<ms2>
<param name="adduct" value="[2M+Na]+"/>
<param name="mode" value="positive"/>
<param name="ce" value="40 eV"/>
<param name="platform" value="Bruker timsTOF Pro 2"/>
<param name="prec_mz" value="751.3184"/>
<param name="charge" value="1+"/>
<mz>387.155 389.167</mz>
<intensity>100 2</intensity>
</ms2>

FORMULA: C19H20N6O2
